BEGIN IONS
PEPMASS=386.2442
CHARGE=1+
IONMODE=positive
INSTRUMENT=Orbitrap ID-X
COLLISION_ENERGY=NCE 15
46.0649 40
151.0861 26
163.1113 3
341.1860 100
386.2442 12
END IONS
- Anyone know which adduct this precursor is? [M+H-H2O]+
- Which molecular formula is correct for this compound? C22H33N3O4
- Please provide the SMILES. Cc1[nH]c(C(=O)N2CCC(CC(=O)N3CCCC3)CC2)c(C)c1C(=O)OC(C)C
- Which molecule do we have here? PROPAN-2-YL 2,4-DIMETHYL-5-{4-[2-OXO-2-(PYRROLIDIN-1-YL)ETHYL]PIPERIDINE-1-CARBONYL}-1H-PYRROLE-3-CARBOXYLATE
